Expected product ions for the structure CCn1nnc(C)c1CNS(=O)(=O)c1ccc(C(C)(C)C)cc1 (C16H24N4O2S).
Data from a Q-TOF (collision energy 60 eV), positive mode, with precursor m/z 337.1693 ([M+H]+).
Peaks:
- dominant: 91.0551	105.0706	117.0707	133.1024
- intermediate: 77.0393	111.0672	115.0551	118.0779
